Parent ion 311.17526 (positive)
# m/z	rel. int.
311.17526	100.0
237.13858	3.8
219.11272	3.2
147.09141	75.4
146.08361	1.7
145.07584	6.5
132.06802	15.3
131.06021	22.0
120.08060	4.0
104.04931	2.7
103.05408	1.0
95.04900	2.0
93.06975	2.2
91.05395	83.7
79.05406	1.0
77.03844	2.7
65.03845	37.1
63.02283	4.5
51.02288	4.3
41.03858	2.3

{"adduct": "[M+H]+", "formula": "C19H22N2O2", "precursor_ion": "C19H23N2O2+", "diagnostic_ions": "91.05395 = benzyl/tropylium; 77.03844 = phenyl", "smiles": "Cc1cc2ncn(CC(O)COCc3ccccc3)c2cc1C", "instrument": "Orbitrap ID-X, MSn scans merged into one pseudo-MS2", "collision_energy": "NCE 20/40/45/60 merged"}
